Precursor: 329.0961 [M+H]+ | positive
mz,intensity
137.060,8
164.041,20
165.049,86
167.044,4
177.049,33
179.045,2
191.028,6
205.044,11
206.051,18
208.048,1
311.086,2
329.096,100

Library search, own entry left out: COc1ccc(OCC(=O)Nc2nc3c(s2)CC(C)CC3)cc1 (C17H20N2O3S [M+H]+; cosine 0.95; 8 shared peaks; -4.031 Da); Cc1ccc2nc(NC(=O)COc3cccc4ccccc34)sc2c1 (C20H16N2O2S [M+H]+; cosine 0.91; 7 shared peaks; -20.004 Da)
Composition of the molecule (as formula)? C17H16N2O3S
What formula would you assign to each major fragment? 206.051 C10H10N2OS+; 205.044 C10H9N2OS+; 177.049 C9H9N2S+; 165.049 C8H9N2S+; 164.041 C8H8N2S+
Structure, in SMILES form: COc1ccc(OCC(=O)Nc2nc3ccc(C)cc3s2)cc1
Instrument: Bruker timsTOF Pro 2
CE: 20 eV
CCS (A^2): 181.4
